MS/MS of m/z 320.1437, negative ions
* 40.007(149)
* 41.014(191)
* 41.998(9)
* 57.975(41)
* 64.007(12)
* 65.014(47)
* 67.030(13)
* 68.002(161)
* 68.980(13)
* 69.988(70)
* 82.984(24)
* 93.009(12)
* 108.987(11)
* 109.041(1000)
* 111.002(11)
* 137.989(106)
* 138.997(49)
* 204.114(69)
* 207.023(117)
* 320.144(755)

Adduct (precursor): [M-H]-
State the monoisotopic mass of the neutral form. 321.1511
Which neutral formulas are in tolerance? C16H23N3O2S (-0.4 ppm), C14H25FNO4P (+1.4 ppm), C24H19N (-2.4 ppm); 16 CHNOPSFCl formulas within 5 ppm
Neutral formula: C16H23N3O2S
Functional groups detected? amide, piperidine, thiazole
Structure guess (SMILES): CCC1CCCCN1C(=O)Cc1csc(NC(=O)C2CC2)n1
Instrument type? Orbitrap ID-X, MSn scans merged into one pseudo-MS2
Collision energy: NCE 20/40/60 merged
